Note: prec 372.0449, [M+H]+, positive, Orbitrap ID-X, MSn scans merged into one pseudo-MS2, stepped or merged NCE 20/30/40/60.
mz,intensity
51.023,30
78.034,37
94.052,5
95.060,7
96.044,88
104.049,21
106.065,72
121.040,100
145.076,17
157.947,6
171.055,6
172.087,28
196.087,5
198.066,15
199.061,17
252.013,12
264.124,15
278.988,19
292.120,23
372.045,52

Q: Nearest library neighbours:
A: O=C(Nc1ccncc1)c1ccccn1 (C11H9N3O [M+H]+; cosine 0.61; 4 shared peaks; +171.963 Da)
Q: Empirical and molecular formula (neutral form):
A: C16H14BrN5O
Q: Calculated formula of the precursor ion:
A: C16H15BrN5O+
Q: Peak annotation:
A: 292.120 C16H14N5O+, 278.988 C10H8BrN4O+, 106.065 C7H8N+, 104.049 C7H6N+, 78.034 C5H4N+
Q: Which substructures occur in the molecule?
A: pyridine; aryl bromide
Q: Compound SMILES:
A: O=c1c(Br)c(NCCc2ccccn2)cnn1-c1ccccn1
